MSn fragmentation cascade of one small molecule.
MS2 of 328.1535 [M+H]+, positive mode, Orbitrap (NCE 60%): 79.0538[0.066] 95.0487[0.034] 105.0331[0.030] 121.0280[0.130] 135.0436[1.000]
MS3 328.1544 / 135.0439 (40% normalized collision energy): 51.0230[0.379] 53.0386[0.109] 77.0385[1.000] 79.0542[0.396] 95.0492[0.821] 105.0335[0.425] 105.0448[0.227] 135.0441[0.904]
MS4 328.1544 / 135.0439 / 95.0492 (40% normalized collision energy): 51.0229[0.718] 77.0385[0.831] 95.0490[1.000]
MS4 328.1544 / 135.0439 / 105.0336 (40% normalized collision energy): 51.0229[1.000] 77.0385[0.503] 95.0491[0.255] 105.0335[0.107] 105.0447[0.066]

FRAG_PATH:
C19H22NO4+, minus C11H15NO2 gives C8H7O2+, minus C2O gives C6H7O+
C19H22NO4+, minus C11H15NO2 gives C8H7O2+, minus CH2O gives C7H5O+
formula	C19H21NO4
smiles	C(NC(=O)c1ccc(OCCCC)cc1)c1ccc2c(c1)OCO2
